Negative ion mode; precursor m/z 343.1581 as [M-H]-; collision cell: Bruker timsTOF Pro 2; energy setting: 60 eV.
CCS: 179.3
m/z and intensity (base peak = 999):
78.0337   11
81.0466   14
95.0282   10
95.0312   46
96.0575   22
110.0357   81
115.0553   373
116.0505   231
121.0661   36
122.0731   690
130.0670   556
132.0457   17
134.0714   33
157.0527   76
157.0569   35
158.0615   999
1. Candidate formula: C18H21FN4O2
2. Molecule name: 1-(2-fluorophenyl)-N-{[(2S,3S)-2-(5-methyl-4H-1,2,4-triazol-3-yl)oxolan-3-yl]methyl}cyclopropane-1-carboxamide
3. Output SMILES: Cc1nnc(C2OCCC2CNC(=O)C2(c3ccccc3F)CC2)[nH]1
